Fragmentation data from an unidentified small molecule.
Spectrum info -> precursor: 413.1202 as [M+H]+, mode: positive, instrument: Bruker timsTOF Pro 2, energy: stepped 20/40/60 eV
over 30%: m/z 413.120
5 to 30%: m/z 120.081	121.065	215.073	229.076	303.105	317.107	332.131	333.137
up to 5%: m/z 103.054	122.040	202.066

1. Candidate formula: C19H17FN6O2S
2. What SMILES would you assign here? Cc1cc(CNc2ccc3nnc(-c4ccc(F)cc4)n3n2)ccc1S(N)(=O)=O
